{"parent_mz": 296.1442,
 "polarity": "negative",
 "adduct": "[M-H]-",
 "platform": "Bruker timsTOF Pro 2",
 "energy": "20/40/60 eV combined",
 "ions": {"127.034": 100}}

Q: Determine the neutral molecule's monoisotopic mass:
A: 297.1511
Q: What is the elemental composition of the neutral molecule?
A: C14H23N3O2S
Q: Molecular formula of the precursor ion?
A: C14H22N3O2S-
Q: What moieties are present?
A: alcohol; urea; thiazole
Q: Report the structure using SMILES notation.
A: Cc1nc(NC(=O)NCC2(CCO)CCCC2)sc1C
